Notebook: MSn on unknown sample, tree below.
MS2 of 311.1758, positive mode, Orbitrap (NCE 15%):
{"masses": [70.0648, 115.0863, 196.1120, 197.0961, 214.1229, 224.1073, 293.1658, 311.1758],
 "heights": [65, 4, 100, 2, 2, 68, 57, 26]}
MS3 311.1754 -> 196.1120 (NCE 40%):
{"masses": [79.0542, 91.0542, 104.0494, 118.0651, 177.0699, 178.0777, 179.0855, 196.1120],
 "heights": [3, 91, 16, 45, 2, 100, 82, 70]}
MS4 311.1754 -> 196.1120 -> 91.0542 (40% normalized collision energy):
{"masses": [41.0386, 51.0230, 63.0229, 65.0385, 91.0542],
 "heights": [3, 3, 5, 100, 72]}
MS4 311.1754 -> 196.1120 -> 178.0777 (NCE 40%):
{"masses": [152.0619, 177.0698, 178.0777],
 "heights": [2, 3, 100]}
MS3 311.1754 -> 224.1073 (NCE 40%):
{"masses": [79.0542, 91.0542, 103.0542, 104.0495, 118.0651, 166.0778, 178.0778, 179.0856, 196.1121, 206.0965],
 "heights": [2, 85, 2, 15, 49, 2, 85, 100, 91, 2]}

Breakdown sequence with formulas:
C19H23N2O2+ -(C5H9NO2)-> C14H14N+ -(C7H7N)-> C7H7+
C19H23N2O2+ -(C5H9NO2)-> C14H14N+ -(H4N)-> C14H10+
C19H23N2O2+ -(C4H9NO)-> C15H14NO+
{"adduct": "[M+H]+", "formula": "C19H22N2O2", "smiles": "O=C(NC(c1ccccc1)C(O)c1ccccc1)C1CCCN1"}
